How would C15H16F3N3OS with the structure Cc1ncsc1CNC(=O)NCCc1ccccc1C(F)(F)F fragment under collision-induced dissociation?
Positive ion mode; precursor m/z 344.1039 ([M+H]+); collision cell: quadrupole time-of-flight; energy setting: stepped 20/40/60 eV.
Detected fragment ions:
{"peakList": [[85.0107,3],[86.0061,4,"C3H4NS+"],[95.0603,3],[100.0217,10,"C4H6NS+"],[102.0371,3],[112.0219,16,"C5H6NS+"],[113.0296,25,"C5H7NS+"],[133.0449,3,"C9H6F+"],[150.0719,7,"C9H9FN+"],[155.0280,100,"C6H7N2OS+"],[157.0238,5],[344.1044,96,"C15H17F3N3OS+"]]}
